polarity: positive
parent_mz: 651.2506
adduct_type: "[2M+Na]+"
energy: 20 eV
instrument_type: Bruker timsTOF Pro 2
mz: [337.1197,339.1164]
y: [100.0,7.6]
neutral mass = 314.1300
formula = C14H22N2O4S
